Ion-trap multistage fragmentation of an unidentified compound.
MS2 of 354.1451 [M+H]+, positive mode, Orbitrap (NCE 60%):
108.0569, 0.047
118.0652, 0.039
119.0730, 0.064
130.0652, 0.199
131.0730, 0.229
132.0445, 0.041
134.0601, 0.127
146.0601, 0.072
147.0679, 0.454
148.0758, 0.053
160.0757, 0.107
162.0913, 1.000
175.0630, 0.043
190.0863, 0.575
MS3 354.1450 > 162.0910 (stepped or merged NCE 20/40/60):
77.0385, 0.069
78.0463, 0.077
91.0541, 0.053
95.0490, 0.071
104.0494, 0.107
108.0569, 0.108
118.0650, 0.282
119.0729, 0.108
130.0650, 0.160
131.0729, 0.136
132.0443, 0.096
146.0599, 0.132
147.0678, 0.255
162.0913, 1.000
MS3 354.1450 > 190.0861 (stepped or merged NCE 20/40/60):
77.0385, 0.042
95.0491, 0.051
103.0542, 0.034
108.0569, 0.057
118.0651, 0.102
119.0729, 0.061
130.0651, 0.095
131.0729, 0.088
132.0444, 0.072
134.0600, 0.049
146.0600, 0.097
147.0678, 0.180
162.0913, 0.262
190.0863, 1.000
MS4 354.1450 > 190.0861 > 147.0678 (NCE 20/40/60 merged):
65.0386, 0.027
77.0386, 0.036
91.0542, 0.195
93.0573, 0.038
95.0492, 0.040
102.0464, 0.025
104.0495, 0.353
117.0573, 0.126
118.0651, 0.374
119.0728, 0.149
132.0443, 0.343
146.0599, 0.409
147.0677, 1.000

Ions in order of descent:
C19H20N3O4+ -(C9H8N2O3)-> C10H12NO+
C19H20N3O4+ -(C8H8N2O2)-> C11H12NO2+ -(C2H3O)-> C9H9NO+
State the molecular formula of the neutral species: C19H19N3O4. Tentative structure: COc1cccc(N2CC(NC(=O)c3cccc(C(N)=O)c3)CC2=O)c1.
